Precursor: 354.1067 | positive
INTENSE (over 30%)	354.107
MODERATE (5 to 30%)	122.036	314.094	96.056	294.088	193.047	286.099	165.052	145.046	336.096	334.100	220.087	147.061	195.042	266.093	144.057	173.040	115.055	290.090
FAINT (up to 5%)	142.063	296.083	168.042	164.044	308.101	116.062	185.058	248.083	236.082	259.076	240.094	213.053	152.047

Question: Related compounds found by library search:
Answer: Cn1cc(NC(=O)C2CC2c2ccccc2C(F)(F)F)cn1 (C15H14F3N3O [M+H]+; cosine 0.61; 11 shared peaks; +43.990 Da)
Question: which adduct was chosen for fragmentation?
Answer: [M+H]+
Question: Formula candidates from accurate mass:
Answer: C16H14F3N3O3 (+2.0 ppm), C13H21ClF5NS (-2.6 ppm), C12H21Cl2N5O3 (-7.7 ppm), C14H22ClFNO4P (+10.0 ppm); 95 CHNOPSFCl formulas within 10 ppm
Question: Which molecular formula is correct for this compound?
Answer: C16H14F3N3O3
Question: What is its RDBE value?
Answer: 10
Question: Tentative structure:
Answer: O=C(O)Cn1ccc(NC(=O)C2CC2c2ccccc2C(F)(F)F)n1
Question: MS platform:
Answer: Bruker timsTOF Pro 2
Question: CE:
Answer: 20/40/60 eV combined
Question: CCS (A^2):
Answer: 178.1
